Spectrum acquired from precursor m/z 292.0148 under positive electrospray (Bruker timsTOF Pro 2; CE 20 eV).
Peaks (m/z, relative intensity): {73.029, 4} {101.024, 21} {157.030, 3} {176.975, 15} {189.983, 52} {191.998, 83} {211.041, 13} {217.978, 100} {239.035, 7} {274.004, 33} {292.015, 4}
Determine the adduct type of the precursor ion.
[M+H]+
Which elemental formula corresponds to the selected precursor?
C11H12Cl2NO4+
What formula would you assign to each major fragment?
274.004 C11H10Cl2NO3+, 217.978 C8H6Cl2NO2+, 191.998 C7H8Cl2NO+, 189.983 C7H6Cl2NO+, 101.024 C4H5O3+
Neutral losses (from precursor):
H2O (water) to 274.004
What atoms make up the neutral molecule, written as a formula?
C11H11Cl2NO4
Rings/DBs:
6
Which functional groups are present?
carboxylic acid, amide, methoxy, benzene ring, aryl chloride
Resolved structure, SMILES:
COc1c(Cl)cc(NC(=O)C(C)C(=O)O)cc1Cl
